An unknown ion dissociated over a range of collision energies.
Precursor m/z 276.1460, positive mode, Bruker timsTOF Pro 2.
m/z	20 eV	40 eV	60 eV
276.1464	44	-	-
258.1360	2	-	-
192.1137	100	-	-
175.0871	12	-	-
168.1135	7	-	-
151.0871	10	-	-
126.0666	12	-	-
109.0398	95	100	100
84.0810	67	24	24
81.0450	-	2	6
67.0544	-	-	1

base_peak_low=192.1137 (C10H14N3O+); base_peak_high=109.0398 (C5H5N2O+)
- What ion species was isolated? [M+H]+
- MS2 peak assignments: 192.1137 C10H14N3O+, 175.0871 C10H11N2O+, 126.0666 C5H8N3O+, 109.0398 C5H5N2O+, 84.0810 C5H10N+
- Formula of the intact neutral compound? C13H17N5O2
- Please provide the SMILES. C1(NC(=O)c2n[nH]cc2C)CCCC1Oc1cn[nH]c1
- Title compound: 4-methyl-N-[(1S,2R)-2-(1H-pyrazol-4-yloxy)cyclopentyl]-1H-pyrazole-3-carboxamide
